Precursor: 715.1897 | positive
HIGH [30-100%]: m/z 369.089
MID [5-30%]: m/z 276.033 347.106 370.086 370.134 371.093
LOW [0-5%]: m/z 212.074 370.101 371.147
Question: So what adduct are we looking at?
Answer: [2M+Na]+
Question: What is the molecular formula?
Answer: C17H18N2O4S
Question: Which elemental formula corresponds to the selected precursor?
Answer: C34H36N4NaO8S2+
Question: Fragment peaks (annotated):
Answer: 276.033 C13H10NO4S+
Question: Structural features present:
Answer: amide; sulfonamide; benzene ring; pyrrolidine; furan
Question: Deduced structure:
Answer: O=C(c1ccco1)N1CCc2cc(S(=O)(=O)N3CCCC3)ccc21
Question: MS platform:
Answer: Bruker timsTOF Pro 2
Question: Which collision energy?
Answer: 40 eV
Question: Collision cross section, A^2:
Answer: 254.1
